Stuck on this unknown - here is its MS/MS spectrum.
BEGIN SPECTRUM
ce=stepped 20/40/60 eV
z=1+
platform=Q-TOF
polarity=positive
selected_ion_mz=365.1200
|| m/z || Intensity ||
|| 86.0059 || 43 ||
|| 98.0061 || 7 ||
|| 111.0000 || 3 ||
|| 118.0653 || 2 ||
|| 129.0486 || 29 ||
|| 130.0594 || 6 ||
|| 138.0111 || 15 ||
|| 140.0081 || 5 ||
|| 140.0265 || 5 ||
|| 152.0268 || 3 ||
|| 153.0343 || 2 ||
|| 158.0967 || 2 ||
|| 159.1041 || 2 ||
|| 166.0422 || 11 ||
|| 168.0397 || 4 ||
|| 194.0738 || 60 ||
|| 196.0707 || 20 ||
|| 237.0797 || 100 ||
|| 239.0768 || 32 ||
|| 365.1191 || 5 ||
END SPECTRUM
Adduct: [M+H]+
Neutral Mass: 364.1125
Precursor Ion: C17H22ClN4OS+
Fragments: 237.0797 C10H13N4OS+; 194.0738 C11H13ClN+; 138.0111 C7H5ClN+; 129.0486 C5H9N2S+; 86.0059 C3H4NS+
Formula: C17H21ClN4OS
Groups: aniline nitrogen; urea; benzene ring; piperidine; thiazole; aryl chloride
Smiles: CN(Cc1nccs1)C(=O)NC1CCCN(c2ccccc2Cl)C1
